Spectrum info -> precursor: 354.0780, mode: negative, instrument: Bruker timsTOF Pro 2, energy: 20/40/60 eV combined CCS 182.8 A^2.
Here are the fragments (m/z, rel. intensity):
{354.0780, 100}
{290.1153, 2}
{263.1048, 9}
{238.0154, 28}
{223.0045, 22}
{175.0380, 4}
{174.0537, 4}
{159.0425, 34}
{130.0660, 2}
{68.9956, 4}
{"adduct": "[M-H]-", "formula": "C17H16F3NO2S", "smiles": "O=S(=O)(NCC1Cc2ccccc21)c1ccc(CC(F)(F)F)cc1", "name": "N-({bicyclo[4.2.0]octa-1,3,5-trien-7-yl}methyl)-4-(2,2,2-trifluoroethyl)benzene-1-sulfonamide"}
